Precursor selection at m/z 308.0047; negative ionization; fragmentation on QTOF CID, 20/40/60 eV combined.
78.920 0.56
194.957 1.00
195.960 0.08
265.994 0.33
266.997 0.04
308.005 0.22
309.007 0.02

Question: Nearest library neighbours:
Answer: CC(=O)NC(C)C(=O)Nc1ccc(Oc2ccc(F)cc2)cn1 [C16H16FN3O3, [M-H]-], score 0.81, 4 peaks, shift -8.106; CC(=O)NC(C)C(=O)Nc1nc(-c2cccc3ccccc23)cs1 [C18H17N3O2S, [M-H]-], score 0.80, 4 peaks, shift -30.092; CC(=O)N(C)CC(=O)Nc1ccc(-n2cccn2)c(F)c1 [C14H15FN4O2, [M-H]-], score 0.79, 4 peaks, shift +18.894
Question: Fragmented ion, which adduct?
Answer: [M-H]-
Question: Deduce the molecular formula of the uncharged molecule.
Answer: C12H12BrN3O2
Question: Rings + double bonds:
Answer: 8
Question: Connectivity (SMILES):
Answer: CC(=O)NC(C)C(=O)Nc1ccc(Br)c(C#N)c1
